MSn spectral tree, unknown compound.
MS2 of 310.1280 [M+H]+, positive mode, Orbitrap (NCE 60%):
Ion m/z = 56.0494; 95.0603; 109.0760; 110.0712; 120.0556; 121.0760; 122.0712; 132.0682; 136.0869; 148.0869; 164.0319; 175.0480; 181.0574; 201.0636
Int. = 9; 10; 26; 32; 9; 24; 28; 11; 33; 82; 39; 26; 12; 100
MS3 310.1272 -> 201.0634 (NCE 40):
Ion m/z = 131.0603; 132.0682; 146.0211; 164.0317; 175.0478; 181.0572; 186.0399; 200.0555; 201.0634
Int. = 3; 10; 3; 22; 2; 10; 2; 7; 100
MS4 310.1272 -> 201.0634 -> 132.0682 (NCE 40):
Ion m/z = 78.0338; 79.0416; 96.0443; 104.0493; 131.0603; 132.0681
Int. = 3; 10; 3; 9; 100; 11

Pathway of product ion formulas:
C14H15F3N5+ -(C5H7N3)-> C9H8F3N2+ -(CF3)-> C8H8N2+
{"formula": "C14H14F3N5", "smiles": "c1c(C)ncnc1NC1CN(c2cc(C(F)(F)F)ccn2)C1"}
